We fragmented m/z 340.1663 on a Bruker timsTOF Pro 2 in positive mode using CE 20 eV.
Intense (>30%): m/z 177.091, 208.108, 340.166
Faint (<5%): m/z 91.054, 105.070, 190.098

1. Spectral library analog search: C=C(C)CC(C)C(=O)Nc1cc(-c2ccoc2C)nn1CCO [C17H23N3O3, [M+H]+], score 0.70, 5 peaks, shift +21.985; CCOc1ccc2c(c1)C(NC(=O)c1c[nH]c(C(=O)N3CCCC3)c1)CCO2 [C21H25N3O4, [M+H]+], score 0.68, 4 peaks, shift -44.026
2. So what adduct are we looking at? [M+H]+
3. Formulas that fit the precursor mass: C16H22FN3O4 (-1.2 ppm), C19H21N3O3 (+2.2 ppm), C9H22FN9O2S (-3.2 ppm), C14H22ClN7O (+4.7 ppm); 44 CHNOPSFCl formulas within 10 ppm
4. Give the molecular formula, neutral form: C19H21N3O3
5. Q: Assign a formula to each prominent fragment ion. 208.108 C10H14N3O2+; 190.098 C10H12N3O+; 105.070 C8H9+
6. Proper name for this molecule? N-[1-(2-hydroxyethyl)-3-(2-methylfuran-3-yl)-1H-pyrazol-5-yl]-3-phenylpropanamide
7. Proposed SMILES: Cc1occc1-c1cc(NC(=O)CCc2ccccc2)n(CCO)n1
